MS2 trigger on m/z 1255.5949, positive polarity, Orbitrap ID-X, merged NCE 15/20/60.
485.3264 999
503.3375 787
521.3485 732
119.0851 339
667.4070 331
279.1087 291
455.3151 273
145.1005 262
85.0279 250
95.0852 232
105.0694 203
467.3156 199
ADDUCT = [M+H]+
FORMULA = C58H94O29
PRECURSOR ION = C58H95O29+
NP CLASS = Terpenoids / Triterpenoids / Oleanane triterpenoids
SMILES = CC1OC(OC2C(OC(=O)C34CCC(C)(C)CC3C3=CCC5C6(C)CC(O)C(OC7OC(COC8OC(CO)C(O)C(O)C8O)C(O)C(O)C7O)C(CO)(CO)C6CCC5(C)C3(C)CC4O)OCC(O)C2O)C(O)C(O)C1OC1OCC(O)C(O)C1O
NAME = Deapi-platycodin D3
MAIN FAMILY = Campanulaceae
